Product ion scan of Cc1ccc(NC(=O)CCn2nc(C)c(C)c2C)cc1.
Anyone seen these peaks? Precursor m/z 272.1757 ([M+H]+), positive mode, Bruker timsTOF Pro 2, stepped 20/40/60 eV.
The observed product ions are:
**ABUNDANT (30-100%)** 111.092; 162.092; 165.103
**LESS ABUNDANT (5-30%)** 91.054; 93.058; 106.065; 108.081; 120.081; 123.092; 144.081; 272.176
**LOW ABUNDANCE (0-5%)** 77.039; 117.070; 134.097
Ion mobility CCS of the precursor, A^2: 169.4
